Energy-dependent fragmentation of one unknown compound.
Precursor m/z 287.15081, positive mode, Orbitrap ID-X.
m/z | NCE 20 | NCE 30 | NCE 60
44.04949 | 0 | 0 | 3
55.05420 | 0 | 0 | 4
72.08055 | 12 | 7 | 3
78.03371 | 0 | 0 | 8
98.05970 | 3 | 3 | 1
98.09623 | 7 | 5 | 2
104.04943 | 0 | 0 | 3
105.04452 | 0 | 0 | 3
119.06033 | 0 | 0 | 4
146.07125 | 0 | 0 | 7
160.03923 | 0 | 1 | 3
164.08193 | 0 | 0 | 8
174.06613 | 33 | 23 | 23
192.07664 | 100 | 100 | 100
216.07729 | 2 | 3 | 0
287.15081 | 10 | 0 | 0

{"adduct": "[M+H]+", "formula": "C15H18N4O2", "smiles": "Cc1cc(C)n2ncc(C(=O)N3CCOCC34CC4)c2n1"}
